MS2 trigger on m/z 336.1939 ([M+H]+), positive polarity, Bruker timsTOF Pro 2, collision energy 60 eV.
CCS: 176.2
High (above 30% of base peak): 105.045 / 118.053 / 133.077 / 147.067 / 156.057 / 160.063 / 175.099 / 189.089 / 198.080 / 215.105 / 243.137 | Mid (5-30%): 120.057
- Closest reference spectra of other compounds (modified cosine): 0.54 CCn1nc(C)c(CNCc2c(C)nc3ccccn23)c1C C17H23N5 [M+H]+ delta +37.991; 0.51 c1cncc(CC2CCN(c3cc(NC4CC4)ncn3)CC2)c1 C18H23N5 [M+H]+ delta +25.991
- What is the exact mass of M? 335.1858
- Which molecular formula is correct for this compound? C18H21N7
- Give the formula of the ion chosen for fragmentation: C18H22N7+
- Assign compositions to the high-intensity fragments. 189.089 C8H9N6+; 175.099 C9H11N4+; 156.057 C9H6N3+; 147.067 C7H7N4+; 133.077 C8H9N2+
- Best-matching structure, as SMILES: n1(-c2cc(N3CCCC(Nc4ccccc4)C3)nc(N)n2)cccn1
